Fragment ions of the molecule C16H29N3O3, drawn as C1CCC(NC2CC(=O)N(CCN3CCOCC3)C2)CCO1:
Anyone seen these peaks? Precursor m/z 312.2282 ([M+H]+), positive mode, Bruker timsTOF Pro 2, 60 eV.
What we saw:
    68.051:18 [C4H6N+]
    70.066:4 [C4H8N+]
    77.039:10 [C6H5+]
    79.055:36 [C6H7+]
    80.050:6 [C5H6N+]
    81.071:76 [C6H9+]
    82.066:69 [C5H8N+]
    83.061:3 [C4H7N2+]
    85.077:8 [C4H9N2+]
    94.065:8 [C6H8N+]
    95.062:3 [C5H7N2+]
    97.065:5 [C6H9O+]
    97.076:6 [C5H9N2+]
    99.080:4 [C6H11O+]
    100.076:16 [C5H10NO+]
    108.081:3 [C7H10N+]
    110.061:100 [C6H8NO+]
    112.076:3 [C6H10NO+]
    114.092:7 [C6H12NO+]
    127.087:5 [C6H11N2O+]
